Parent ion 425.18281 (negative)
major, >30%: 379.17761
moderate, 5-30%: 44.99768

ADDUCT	[M+HCOO]-
CANDIDATE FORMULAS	C19H26F2N4S (0.0 ppm), C21H24N4O3 (-0.6 ppm), C16H33ClN4S2 (+2.9 ppm), C18H31ClF2N2S (-4.9 ppm); 34 CHNOPSFCl formulas within 5 ppm
FORMULA	C21H24N4O3
SMILES	CC1(C)C(=O)Nc2cc(C(=O)NCc3cccc(N4CCOCC4)n3)ccc21
INSTRUMENT	Orbitrap ID-X
COLLISION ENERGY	NCE 20%
